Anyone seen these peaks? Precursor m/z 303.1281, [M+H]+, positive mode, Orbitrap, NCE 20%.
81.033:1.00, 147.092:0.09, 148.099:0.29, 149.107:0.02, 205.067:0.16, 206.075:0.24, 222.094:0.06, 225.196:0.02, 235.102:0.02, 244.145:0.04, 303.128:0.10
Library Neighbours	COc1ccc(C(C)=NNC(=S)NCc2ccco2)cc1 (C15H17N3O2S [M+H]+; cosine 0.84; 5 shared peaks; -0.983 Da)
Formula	C15H18N4OS
Fragments	206.075 C10H12N3S+, 148.099 C9H12N2+, 147.092 C9H11N2+, 81.033 C5H5O+
Smiles	CN(C)c1ccc(C=NNC(=S)NCc2ccco2)cc1
